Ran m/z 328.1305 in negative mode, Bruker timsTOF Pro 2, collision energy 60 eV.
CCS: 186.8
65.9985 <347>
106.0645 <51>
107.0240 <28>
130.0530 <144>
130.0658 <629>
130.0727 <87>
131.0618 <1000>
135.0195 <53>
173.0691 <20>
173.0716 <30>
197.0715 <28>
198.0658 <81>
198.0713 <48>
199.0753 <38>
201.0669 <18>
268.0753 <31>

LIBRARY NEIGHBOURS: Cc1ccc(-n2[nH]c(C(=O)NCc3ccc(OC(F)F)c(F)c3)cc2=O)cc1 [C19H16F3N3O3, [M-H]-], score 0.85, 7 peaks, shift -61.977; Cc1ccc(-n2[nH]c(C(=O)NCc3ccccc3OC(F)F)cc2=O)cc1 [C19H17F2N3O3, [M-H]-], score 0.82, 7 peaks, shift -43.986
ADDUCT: [M-H]-
CANDIDATE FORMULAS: C17H19N3O4 (+0.7 ppm), C10H24N3O7P (+7.9 ppm), C13H15N9O2 (+8.8 ppm); 48 CHNOPSFCl formulas within 10 ppm
FORMULA: C17H19N3O4
PRECURSOR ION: C17H18N3O4-
SMILES: COC(=O)C1(NC(=O)c2cc(=O)n(-c3ccc(C)cc3)[nH]2)CCC1
NAME: methyl 1-[1-(4-methylphenyl)-5-oxo-2,5-dihydro-1H-pyrazole-3-amido]cyclobutane-1-carboxylate
